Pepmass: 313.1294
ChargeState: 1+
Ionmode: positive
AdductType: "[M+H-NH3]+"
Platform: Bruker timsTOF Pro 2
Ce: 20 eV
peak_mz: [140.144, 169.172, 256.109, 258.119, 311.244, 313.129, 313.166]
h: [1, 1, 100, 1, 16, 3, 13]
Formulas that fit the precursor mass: C16H19N5O3 (-0.4 ppm), C15H27Cl2F2N (-0.6 ppm), C13H20FN5O4 (-3.8 ppm), C12H27NO7S (-6.5 ppm), C9H24N5O6P (+6.8 ppm); 39 CHNOPSFCl formulas within 10 ppm. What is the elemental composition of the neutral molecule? C16H19N5O3. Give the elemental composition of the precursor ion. C16H17N4O3+. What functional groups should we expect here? amide; benzene ring; pyrazole. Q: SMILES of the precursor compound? CCn1nc(C)cc1C(=O)Nc1cccc(C(=O)NCC(N)=O)c1. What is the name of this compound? N-{3-[(carbamoylmethyl)carbamoyl]phenyl}-1-ethyl-3-methyl-1H-pyrazole-5-carboxamide.
